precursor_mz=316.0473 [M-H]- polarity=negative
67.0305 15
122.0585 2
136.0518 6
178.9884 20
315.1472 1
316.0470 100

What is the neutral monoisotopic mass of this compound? 317.0543. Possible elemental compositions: C16H15NO2S2 (+0.5 ppm), C13H11ClF3N3O (+1.0 ppm), C12H11F3N3O2P (+1.5 ppm), C8H18Cl2N5O2P (-9.3 ppm), C16H7F4N3 (-9.6 ppm); 66 CHNOPSFCl formulas within 10 ppm. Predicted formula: C13H11ClF3N3O. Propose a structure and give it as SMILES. O=C(NCCn1ccnc1)c1cc(Cl)cc(C(F)(F)F)c1. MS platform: Bruker timsTOF Pro 2. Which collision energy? 20/40/60 eV combined. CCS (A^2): 177.2.
